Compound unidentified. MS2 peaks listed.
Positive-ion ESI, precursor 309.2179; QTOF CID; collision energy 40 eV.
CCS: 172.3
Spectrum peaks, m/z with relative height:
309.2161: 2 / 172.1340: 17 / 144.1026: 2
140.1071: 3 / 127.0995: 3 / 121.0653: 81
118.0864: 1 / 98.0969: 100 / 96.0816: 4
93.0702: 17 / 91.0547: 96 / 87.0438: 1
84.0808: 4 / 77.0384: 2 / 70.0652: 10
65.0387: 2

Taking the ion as [M+H]+, the neutral mass is 309.2179 - 1.0073 = 308.2106 Da.
Formula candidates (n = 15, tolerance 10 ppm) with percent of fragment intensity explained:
C17H28N2O3 +2.0 ppm, 100%
C11H29N6O2P +5.4 ppm, 42%
C15H25FN6 -6.0 ppm, 69%
C10H25FN8O2 +7.1 ppm, 42%
Evidence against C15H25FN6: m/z 172.1340 is matched only by C9H18NO2+ from C17H28N2O3.
Fragment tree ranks C17H28N2O3 first (+2.0 ppm, RDBE 5).
Fragment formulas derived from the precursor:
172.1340 C9H18NO2+, loss of C8H11NO
121.0653 C8H9O+, loss of C9H20N2O2
98.0969 C6H12N+, loss of C11H17NO3
93.0702 C7H9+, loss of C10H20N2O3
91.0547 C7H7+, loss of C10H22N2O3; benzyl/tropylium
84.0808 C5H10N+, loss of C12H19NO3; tetrahydropyridinium (piperidine type)
70.0652 C4H8N+, loss of C13H21NO3
Bond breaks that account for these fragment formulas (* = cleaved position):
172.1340 *C1CCN(CC(O)COC)CC1
121.0653 *Cc1ccccc1OC
98.0969 *CN1CCC(*)CC1
93.0702 *Cc1ccccc1*
This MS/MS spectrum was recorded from COCC(O)CN1CCC(NCc2ccccc2OC)CC1, which has the formula C17H28N2O3.
